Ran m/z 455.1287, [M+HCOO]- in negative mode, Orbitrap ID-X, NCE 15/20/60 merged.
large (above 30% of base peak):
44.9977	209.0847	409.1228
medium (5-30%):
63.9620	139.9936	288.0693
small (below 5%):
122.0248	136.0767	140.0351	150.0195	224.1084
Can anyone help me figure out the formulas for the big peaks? 409.1228 C22H21N2O4S-; 288.0693 C15H14NO3S-; 139.9936 C6H4O2S-; 63.9620 O2S-
Looking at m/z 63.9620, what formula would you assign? O2S-
Parent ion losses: CH2O2 (formic acid from the adduct) to 409.1228
Which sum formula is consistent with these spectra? C22H22N2O4S
Molecular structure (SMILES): COc1ccccc1N(C)S(=O)(=O)c1ccc(C(=O)NCc2ccccc2)cc1
